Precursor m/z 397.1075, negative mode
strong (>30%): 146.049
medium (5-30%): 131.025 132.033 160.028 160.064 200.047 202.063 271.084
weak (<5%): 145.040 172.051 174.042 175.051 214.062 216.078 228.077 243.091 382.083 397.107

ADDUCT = [M-H]-
CANDIDATE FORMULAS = C20H19ClN4O3 (+0.5 ppm), C10H25ClFN4O7P (+3.6 ppm), C16H25Cl2FN2O4 (-6.9 ppm); 184 CHNOPSFCl formulas within 10 ppm
FORMULA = C20H19ClN4O3
SMILES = Cn1c(=O)[nH]c2ccc(C(=O)N3CCN(Cc4ccc(Cl)cc4)C(=O)C3)cc21
NAME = 6-{4-[(4-chlorophenyl)methyl]-3-oxopiperazine-1-carbonyl}-1-methyl-2,3-dihydro-1H-1,3-benzodiazol-2-one
INSTRUMENT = Bruker timsTOF Pro 2
COLLISION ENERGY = 60 eV
CCS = 204.8
